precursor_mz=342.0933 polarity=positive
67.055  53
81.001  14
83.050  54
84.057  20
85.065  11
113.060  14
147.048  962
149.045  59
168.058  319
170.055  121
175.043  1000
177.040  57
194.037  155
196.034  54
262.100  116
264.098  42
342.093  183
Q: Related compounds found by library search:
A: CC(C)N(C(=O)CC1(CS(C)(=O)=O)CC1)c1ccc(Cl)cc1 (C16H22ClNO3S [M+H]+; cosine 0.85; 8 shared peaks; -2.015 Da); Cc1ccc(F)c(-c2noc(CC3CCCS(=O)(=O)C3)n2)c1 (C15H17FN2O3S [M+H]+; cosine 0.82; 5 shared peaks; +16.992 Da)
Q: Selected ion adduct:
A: [M+H]+
Q: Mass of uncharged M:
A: 341.0852
Q: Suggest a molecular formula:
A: C16H20ClNO3S
Q: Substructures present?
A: amide, sulfone, benzene ring, aryl chloride
Q: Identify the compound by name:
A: 1-(8-chloro-1,2,3,4-tetrahydroquinolin-1-yl)-2-[1-(methanesulfonylmethyl)cyclopropyl]ethan-1-one
Q: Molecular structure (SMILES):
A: C1CC1(CC(=O)N1CCCc2cccc(Cl)c21)CS(C)(=O)=O
Q: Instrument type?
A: Bruker timsTOF Pro 2
Q: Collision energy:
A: 20 eV
Q: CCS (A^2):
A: 171.4
